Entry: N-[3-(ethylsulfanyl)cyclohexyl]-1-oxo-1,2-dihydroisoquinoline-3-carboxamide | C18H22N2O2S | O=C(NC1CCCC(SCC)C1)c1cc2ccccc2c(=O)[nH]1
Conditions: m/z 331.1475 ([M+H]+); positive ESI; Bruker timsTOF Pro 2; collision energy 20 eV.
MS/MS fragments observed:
81.0707 : 3
143.0896 : 4
172.0405 : 20
189.0668 : 33
255.1135 : 2
269.1288 : 100
331.1484 : 43
Ion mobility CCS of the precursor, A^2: 185.4
